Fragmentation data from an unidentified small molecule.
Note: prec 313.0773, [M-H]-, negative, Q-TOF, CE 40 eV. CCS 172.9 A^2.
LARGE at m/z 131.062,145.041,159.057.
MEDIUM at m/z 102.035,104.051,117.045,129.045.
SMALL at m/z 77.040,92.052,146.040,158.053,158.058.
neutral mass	314.0837
precursor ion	C15H13N4O2S-
formula	C15H14N4O2S
rdbe	11
smiles	N(Cc1nc(C)cs1)C(=O)Cn1c(=O)cnc2ccccc21
